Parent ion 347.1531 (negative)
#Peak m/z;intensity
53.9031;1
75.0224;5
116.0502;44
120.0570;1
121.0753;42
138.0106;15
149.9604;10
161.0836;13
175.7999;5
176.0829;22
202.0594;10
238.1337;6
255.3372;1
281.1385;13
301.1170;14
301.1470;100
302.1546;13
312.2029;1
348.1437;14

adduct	[M+HCOO]-
candidate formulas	C16H19FN4O (+2.0 ppm), C9H16F2N10 (+7.1 ppm), C9H24FN4O4P (+9.9 ppm); 24 CHNOPSFCl formulas within 10 ppm
formula	C16H19FN4O
neutral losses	CH2O2 (formic acid from the adduct) to 301.1470
smiles	CN(C)c1cc(CNC(=O)NCc2ccccc2F)ccn1
instrument	Bruker timsTOF Pro 2
collision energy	20/40/60 eV combined
ccs	184.7
